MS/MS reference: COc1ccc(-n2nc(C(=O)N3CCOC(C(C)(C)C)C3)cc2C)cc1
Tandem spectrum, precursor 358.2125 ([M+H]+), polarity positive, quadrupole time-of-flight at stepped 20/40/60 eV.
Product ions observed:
146.060 (14), 172.064 (14), 187.087 (12), 200.059 (7), 215.082 (52), 358.213 (100)
CCS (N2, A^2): 190.0
